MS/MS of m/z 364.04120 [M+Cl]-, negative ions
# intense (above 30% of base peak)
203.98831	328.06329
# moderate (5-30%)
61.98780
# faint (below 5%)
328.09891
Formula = C12H16ClN5O2S
Precursor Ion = C12H16Cl2N5O2S-
Fragments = 328.06329 C12H15ClN5O2S-
Smiles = Cc1cc(S(=O)(=O)NCc2nc(N(C)C)n[nH]2)ccc1Cl
Instrument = Orbitrap ID-X
Collision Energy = NCE 20%
